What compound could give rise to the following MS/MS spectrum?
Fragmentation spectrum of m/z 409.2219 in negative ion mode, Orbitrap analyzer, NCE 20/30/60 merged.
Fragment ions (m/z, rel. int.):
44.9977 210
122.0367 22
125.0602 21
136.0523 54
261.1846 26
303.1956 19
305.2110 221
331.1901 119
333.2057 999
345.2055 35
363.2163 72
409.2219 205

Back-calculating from [M+HCOO]-, 409.2219 - 44.9982 yields a neutral mass of 364.2237 Da.
My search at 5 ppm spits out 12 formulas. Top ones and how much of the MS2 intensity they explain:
C15H33N4O4P -0.7 ppm, 96%
C14H29FN6O4 +0.7 ppm, 94%
C16H33ClN4O3 -1.2 ppm, 90%
C21H32O5 -3.5 ppm, 100%
C15H30F2N6S +4.5 ppm, 96%
Preferred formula C21H32O5 -- -3.5 ppm, RDBE 6, strongest fragment support.
Top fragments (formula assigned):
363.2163 C21H31O5-, loss of formic acid from the adduct (CH2O2)
333.2057 C20H29O4-, loss of C2H4O3
331.1901 C20H27O4-, loss of C2H6O3
305.2110 C19H29O3-, loss of C3H4O4
136.0523 C8H8O2-, loss of C14H25O5
Possible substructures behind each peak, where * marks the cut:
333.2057 *C(=O)C1(O)CCC2C3CCC4CC(O)CCC4(C)C3C(=O)CC21C
331.1901 *C(=O)C1(O)CCC2C3CCC4CC(O)CCC4(C)C3C(=O)CC21C
305.2110 *C1(O)CCC2C3CCC4CC(O)CCC4(C)C3C(=O)CC21C
Top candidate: Tetrahydrocortisone, C21H32O5, SMILES CC12CCC(O)CC1CCC1C2C(=O)CC2(C)C1CCC2(O)C(=O)CO
Which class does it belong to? Steroids and steroid derivatives / Hydroxysteroids
